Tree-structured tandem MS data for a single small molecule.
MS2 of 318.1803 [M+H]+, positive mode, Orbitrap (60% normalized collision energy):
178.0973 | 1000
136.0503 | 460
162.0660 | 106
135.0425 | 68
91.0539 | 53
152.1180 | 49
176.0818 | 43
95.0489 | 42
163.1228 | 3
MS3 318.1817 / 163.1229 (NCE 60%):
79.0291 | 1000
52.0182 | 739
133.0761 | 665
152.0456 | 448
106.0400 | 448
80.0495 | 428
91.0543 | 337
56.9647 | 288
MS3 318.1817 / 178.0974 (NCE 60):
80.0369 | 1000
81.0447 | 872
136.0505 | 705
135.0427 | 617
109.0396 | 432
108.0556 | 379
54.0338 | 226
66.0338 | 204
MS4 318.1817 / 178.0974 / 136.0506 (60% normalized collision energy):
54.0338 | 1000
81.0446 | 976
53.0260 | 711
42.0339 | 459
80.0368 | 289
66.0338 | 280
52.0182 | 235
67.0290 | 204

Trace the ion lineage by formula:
C17H24N3O3+, minus C8H12O2 gives C9H12N3O+, minus C3H6 gives C6H6N3O+
{"formula": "C17H23N3O3", "smiles": "CC(C)Cc1ncc(NC(=O)C2(C(=O)O)CC3(CCC3)C2)cn1"}
